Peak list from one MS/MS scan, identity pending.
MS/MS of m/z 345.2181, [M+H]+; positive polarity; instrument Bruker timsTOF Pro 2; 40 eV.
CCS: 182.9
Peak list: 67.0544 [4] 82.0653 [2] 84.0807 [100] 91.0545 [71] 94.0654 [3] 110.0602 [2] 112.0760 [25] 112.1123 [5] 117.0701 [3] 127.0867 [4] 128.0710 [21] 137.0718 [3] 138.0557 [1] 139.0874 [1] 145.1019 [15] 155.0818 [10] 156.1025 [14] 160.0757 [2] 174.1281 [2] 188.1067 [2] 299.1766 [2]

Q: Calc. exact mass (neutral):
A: 344.2100
Q: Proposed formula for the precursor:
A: C20H29N2O3+
Q: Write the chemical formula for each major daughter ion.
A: 156.1025 C8H14NO2+, 155.0818 C7H11N2O2+, 145.1019 C11H13+, 128.0710 C6H10NO2+, 112.1123 C7H14N+, 112.0760 C6H10NO+, 91.0545 C7H7+, 84.0807 C5H10N+
Q: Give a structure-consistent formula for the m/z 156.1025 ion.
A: C8H14NO2+
Q: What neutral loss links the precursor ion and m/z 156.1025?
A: C12H15NO
Q: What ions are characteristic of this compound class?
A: 84.0807 = tetrahydropyridinium (piperidine type)
Q: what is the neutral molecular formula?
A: C20H28N2O3
Q: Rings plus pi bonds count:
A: 8
Q: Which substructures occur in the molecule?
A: amide, carbamate, benzene ring, piperidine
Q: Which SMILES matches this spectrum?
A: CCOC(=O)N1CCCC(C(=O)NCC2(c3ccccc3)CCC2)C1
